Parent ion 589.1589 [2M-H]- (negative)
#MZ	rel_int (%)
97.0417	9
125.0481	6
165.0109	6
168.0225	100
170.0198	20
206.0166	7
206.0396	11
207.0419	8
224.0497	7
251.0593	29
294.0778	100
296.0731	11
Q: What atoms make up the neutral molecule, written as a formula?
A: C12H14ClN5O2
Q: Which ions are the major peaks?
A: 168.0225 C8H7ClNO-; 165.0109 C9H6ClO-
Q: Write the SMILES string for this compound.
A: COCC(NC(=O)c1ccc(C)c(Cl)c1)c1nnn[nH]1
Q: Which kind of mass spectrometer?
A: Bruker timsTOF Pro 2
Q: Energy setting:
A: 60 eV
Q: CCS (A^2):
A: 282.8
